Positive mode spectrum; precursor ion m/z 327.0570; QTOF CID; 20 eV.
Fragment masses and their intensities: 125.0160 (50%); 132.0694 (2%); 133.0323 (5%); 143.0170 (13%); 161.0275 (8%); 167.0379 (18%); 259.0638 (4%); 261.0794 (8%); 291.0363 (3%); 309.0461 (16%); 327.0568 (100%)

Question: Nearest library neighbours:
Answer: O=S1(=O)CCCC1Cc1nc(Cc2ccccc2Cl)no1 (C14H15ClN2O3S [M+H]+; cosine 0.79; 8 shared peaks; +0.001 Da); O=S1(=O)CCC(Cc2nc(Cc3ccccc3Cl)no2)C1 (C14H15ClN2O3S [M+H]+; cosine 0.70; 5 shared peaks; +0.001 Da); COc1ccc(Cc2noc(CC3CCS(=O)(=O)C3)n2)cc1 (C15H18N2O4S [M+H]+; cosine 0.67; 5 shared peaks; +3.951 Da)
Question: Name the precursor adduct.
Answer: [M+H]+
Question: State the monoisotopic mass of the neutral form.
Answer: 326.0492
Question: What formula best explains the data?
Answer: C14H15ClN2O3S
Question: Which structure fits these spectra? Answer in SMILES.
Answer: O=S1(=O)CCCC(c2nc(Cc3ccccc3Cl)no2)C1
